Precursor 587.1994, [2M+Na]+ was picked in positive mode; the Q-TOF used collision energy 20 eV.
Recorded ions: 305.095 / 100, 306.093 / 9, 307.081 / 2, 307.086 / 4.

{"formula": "C13H18N2O3S", "rdbe": "6"}
